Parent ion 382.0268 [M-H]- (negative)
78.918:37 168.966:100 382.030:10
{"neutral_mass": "383.0332", "formula": "C17H16BrF2NO2", "diagnostic_ions": "78.918 = bromide", "groups": "amide, benzene ring, aryl bromide", "smiles": "CC(NC(=O)Cc1ccc(Br)cc1)c1cccc(OC(F)F)c1", "name": "2-(4-bromophenyl)-N-{1-[3-(difluoromethoxy)phenyl]ethyl}acetamide", "instrument": "Bruker timsTOF Pro 2", "collision_energy": "20 eV", "ccs": "180.6"}
